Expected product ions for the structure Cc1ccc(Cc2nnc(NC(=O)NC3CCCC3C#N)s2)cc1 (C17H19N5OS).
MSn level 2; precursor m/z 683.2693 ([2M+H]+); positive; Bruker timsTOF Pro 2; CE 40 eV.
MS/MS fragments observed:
TALL (above 30% of base peak): m/z 342.1381 [C17H20N5OS+]
MEDIUM (5-30%): m/z 206.0742 [C10H12N3S+]
SHORT (below 5%): m/z 114.0117 [C3H4N3S+],171.0677
CCS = 278.0
